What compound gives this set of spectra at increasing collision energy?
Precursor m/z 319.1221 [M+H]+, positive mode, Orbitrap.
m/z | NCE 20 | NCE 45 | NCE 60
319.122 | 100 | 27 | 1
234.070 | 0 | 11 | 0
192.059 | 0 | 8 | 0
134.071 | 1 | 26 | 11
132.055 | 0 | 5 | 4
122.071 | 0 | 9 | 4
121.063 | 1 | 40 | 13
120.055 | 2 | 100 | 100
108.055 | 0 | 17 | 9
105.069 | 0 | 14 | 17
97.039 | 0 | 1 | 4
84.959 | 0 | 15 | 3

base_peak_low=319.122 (C15H19N4O2S+); base_peak_high=120.055 (C6H6N3+)
1. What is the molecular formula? C15H18N4O2S
2. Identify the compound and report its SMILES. Cc1ccc(C)c(S(=O)(=O)N2CC(Nc3ncccn3)C2)c1
